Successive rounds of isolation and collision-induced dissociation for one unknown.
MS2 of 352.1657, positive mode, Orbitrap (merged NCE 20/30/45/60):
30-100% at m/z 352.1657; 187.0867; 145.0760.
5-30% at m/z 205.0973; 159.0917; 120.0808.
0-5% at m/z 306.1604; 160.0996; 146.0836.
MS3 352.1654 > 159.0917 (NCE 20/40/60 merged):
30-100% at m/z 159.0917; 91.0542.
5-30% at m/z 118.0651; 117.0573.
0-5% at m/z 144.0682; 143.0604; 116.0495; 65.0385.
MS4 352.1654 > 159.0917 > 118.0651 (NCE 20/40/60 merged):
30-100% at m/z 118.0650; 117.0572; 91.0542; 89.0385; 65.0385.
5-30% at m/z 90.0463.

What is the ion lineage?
C20H22N3O3+ -(C10H11NO3)-> C10H11N2+ -(C2H3N)-> C8H8N+
1. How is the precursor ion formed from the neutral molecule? [M+H]+
2. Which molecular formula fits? C20H21N3O3
3. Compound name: (S)-2-(3-(1-methyl-1H-benzo(d)imidazol-5-yl)propanamido)-3-phenylpropanoic acid
4. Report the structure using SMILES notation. Cn1cnc2cc(CCC(=O)NC(Cc3ccccc3)C(=O)O)ccc21
